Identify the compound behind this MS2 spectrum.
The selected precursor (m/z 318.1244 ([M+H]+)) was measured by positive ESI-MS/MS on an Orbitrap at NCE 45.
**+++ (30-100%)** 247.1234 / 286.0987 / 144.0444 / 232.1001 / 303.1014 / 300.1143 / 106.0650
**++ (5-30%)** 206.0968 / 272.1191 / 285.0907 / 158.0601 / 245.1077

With [M+H]+ as the ion type, we get M = 318.1244 - 1.0073 = 317.1171.
A 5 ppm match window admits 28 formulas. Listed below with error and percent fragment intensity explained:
C8H20FN5O5S +0.6 ppm, 93%
C10H17FN7O2P +1.8 ppm, 100%
C19H15N3O2 +2.2 ppm, 100%
C9H13F2N9O2 +3.5 ppm, 100%
Candidate C19H15N3O2 preferred (+2.2 ppm, RDBE 14); candidates such as C9H13F2N9O2 achieve the same coverage only with more heteroatom kinds.
Breaking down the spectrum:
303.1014 C18H13N3O2+, loss of a methyl radical (CH3)
300.1143 C19H14N3O+, loss of water (H2O)
286.0987 C18H12N3O+, loss of CH4O
285.0907 C18H11N3O+, loss of CH5O
272.1191 C18H14N3+, loss of CH2O2
247.1234 C17H15N2+, loss of C2HNO2
245.1077 C17H13N2+, loss of C2H3NO2
232.1001 C16H12N2+, loss of C3H4NO2
144.0444 C9H6NO+, loss of C10H10N2O
Answer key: CP21R7 (C19H15N3O2); SMILES Cn1cc(C2=C(c3cccc(N)c3)C(=O)NC2=O)c2ccccc21
Class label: Organoheterocyclic compounds > Indoles and derivatives > N-alkylindoles
